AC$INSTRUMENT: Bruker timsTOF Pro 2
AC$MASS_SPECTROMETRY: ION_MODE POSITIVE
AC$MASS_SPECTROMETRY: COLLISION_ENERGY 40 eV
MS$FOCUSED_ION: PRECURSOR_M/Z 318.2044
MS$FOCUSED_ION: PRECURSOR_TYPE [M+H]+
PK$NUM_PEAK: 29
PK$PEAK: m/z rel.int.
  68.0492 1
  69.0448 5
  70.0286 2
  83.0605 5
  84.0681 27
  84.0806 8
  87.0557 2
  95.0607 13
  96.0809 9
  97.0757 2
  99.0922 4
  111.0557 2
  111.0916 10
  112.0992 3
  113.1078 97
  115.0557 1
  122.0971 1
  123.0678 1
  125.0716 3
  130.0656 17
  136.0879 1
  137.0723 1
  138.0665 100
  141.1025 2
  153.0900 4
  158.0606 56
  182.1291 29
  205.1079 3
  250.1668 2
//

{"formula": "C15H23N7O", "precursor_ion": "C15H24N7O+", "fragments": "182.1291 C9H16N3O+, 138.0665 C6H8N3O+, 113.1078 C6H13N2+", "smiles": "CCN1CCN(C(=O)NCCn2cccn2)CC1c1ncc[nH]1"}
